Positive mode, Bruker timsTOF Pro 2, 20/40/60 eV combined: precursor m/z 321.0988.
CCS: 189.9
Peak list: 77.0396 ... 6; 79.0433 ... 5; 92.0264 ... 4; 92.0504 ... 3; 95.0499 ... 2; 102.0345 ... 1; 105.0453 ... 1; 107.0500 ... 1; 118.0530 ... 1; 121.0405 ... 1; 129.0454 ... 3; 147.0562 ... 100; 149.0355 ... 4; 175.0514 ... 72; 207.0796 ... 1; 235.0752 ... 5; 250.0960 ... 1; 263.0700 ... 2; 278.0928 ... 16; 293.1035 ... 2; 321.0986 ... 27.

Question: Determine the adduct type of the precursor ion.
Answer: [M+H]+
Question: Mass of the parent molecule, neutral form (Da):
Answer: 320.0909
Question: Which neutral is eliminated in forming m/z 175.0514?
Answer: C8H6N2O
Question: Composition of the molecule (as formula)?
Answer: C17H12N4O3
Question: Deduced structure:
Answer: COc1ccc(-c2noc(-c3cc(-c4ccncc4)on3)n2)cc1
Question: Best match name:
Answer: 4-{3-[3-(4-methoxyphenyl)-1,2,4-oxadiazol-5-yl]-1,2-oxazol-5-yl}pyridine
